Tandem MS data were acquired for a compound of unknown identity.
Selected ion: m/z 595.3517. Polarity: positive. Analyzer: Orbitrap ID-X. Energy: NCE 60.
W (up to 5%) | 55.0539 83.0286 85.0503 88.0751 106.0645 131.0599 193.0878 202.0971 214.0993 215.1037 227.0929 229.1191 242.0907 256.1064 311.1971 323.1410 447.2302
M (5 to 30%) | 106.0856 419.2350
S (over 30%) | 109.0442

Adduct [M+H]+ -> M = 595.3517 - 1.0073 = 594.3444 Da
Accurate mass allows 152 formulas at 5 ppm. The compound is C31H43FN8O3 (+0.4 ppm, 14 rings plus double bonds).
Candidate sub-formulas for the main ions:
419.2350 C24H28FN6+, loss of C7H16N2O3
323.1410 C17H16FN6+, loss of C14H28N2O3
109.0442 C7H6F+, loss of C24H38N8O3; fluorobenzyl
106.0856 C4H12NO2+, loss of C27H32FN7O
Compound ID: AP-III-a4; molecular formula C31H43FN8O3; SMILES NCCOCCOCCNC(=O)Cc1ccc(Nc2nc(NCc3ccc(F)cc3)nc(NCC3CCCCC3)n2)cc1
